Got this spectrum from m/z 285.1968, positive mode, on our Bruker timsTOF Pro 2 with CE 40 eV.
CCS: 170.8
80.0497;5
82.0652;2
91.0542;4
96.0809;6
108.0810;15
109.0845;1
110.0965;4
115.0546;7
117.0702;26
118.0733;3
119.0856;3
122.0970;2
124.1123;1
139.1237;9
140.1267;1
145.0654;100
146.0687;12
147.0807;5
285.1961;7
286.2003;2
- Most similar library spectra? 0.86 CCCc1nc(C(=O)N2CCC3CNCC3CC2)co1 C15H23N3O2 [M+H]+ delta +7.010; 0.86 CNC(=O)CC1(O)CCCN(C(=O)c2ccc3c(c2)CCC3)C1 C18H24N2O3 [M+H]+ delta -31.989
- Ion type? [M+H]+
- Which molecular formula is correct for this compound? C18H24N2O
- MS2 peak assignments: 145.0654 C10H9O+; 117.0702 C9H9+; 108.0810 C7H10N+
- Substructure-indicative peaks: 91.0542 = benzyl/tropylium
- What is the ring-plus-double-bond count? 8
- Which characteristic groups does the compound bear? amide; secondary amine; benzene ring; piperidine; pyrrolidine
- Chemical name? 7-(2,3-dihydro-1H-indene-4-carbonyl)-2,7-diazaspiro[4.5]decane
- Write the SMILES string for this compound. O=C(c1cccc2c1CCC2)N1CCCC2(CCNC2)C1
